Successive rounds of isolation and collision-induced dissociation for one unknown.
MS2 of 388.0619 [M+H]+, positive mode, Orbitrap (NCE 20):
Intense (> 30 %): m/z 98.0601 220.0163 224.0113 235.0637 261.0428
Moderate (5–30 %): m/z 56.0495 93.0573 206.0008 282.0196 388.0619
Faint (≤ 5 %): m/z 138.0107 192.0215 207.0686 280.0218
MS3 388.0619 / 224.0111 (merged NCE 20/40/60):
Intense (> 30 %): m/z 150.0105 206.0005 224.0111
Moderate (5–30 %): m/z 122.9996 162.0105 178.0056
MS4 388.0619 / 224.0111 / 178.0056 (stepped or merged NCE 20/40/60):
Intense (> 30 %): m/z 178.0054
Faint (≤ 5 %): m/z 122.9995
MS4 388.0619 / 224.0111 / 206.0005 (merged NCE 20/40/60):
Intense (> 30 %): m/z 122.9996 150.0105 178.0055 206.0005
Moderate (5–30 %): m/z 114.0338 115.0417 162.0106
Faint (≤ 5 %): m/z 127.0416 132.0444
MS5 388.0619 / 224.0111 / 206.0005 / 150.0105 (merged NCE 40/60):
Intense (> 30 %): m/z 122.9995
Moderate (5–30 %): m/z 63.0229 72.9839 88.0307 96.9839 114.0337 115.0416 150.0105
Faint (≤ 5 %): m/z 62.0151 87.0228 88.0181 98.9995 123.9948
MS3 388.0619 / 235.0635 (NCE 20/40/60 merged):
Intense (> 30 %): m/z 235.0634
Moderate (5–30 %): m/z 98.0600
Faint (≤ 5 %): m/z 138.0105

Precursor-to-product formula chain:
C19H16Cl2N3O2+, minus C7H4ClNO gives C12H12ClN2O+
Anyone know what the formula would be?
C19H15Cl2N3O2
Record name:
CCMI
SMILES:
c1cc(NC(=O)C(=CNc2ccc(Cl)cc2)c2cc(C)no2)ccc1Cl
